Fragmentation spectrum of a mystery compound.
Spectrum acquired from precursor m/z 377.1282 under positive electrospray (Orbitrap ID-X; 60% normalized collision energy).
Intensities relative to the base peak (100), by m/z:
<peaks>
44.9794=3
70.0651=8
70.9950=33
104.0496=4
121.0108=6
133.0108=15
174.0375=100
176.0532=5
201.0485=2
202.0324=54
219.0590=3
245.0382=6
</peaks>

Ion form [M+H]+; neutral M computed as 377.1282 - 1.0073 = 376.1209.
Tolerance 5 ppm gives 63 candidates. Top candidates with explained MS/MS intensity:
C11H19F3N4O7 +0.9 ppm, 81%
C17H20N4O4S +1.1 ppm, 100%
C15H28ClF2O2PS +1.3 ppm, 81%
C17H20N4O4S explains the most fragment signal, so it is taken as the formula (+1.1 ppm, 10 rings plus double bonds).
Key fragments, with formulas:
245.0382 C12H9N2O2S+, loss of C5H12N2O2
202.0324 C11H8NOS+, loss of C6H13N3O3
176.0532 C10H10NS+, loss of C7H11N3O4
174.0375 C10H8NS+, loss of C7H13N3O4
70.0651 C4H8N+, loss of C13H13N3O4S
The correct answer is EiM08-03954, C17H20N4O4S, SMILES Cc1nc(-c2ccccc2)sc1C(=O)NC(CCCNC(N)=O)C(=O)O.
